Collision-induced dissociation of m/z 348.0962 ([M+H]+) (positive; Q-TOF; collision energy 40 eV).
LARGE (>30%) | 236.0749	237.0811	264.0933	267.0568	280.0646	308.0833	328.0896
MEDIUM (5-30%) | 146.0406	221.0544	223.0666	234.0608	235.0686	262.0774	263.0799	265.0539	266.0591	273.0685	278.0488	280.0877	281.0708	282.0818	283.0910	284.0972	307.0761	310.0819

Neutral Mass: 347.0882
Fragments: 328.0896 C17H12F2N3O2+, 308.0833 C17H11FN3O2+, 264.0933 C16H11FN3+
Neutral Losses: FH (hydrogen fluoride) to 328.0896
Formula: C17H12F3N3O2
Rdbe: 12
Groups: carboxylic acid; benzene ring; pyridine; pyrazole; aryl fluoride
Smiles: c1(F)ccc2c(C(=O)O)cc(C=Cc3cn(C)nc3C(F)F)nc2c1
